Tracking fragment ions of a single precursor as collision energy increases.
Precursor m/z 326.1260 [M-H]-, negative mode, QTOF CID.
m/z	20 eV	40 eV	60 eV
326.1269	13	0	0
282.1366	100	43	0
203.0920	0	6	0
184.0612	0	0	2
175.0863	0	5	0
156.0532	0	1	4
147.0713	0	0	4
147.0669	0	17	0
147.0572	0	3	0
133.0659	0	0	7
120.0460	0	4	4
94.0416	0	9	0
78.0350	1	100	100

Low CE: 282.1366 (C15H16N5O-) most intense. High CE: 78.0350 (C5H4N-) most intense.
Which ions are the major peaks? 282.1366 C15H16N5O-, 147.0669 C7H7N4-, 78.0350 C5H4N-. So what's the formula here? C16H17N5O3. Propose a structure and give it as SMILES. O=C(NC1CCN(c2ncccn2)CC1)c1ccc(C(=O)O)nc1.
